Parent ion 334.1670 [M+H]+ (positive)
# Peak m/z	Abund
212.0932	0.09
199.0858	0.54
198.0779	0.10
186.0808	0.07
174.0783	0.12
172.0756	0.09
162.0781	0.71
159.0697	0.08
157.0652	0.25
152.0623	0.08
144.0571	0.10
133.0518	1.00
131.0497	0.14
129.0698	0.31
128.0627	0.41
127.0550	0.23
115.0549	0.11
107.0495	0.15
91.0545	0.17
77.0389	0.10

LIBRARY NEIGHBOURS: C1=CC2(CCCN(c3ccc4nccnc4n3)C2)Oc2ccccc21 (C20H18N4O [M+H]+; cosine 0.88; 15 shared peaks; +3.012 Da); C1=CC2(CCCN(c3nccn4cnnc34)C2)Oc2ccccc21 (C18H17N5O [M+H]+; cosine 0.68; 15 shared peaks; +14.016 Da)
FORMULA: C19H19N5O
PRECURSOR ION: C19H20N5O+
FRAGMENTS: 162.0781 C7H8N5+, 133.0518 C6H5N4+, 128.0627 C10H8+
GROUPS: benzene ring; piperidine; pyrazole; pyrimidine
SMILES: C1CCN(c2ncnc3c2cnn3C)CC12C=Cc1ccccc1O2
INSTRUMENT: Bruker timsTOF Pro 2
COLLISION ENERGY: 60 eV
CCS: 173.0
